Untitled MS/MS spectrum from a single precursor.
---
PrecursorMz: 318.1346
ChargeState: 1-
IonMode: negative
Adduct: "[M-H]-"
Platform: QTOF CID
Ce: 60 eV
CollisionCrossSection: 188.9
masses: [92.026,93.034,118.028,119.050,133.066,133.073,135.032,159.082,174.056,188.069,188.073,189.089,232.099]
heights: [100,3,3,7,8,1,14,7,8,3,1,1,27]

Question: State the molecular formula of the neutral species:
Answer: C17H21NO5
Question: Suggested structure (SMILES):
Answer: C=CCOc1ccc(C(=O)NC2(CC(=O)O)CCOCC2)cc1
